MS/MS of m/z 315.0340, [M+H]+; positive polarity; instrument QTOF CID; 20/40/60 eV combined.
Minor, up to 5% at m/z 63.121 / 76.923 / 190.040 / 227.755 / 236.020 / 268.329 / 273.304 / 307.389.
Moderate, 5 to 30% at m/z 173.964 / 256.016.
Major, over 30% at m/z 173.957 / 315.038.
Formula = C12H15BrN2O3
Fragments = 173.957 C5H5BrNO+
Smiles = COCC(=O)N1CCC(Oc2cncc(Br)c2)C1
